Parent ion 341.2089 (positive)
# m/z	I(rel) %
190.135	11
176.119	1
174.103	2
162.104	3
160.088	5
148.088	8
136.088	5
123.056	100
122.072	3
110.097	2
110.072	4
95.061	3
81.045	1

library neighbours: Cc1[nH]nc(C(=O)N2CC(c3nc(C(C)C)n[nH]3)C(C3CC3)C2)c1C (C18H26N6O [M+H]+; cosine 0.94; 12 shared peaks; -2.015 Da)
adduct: [M+H]+
neutral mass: 340.2012
formula: C18H24N6O
smiles: Cc1[nH]nc(C(=O)N2CC(c3nc(C4CC4)n[nH]3)C(C3CC3)C2)c1C
instrument: Bruker timsTOF Pro 2
collision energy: 60 eV
ccs: 184.1
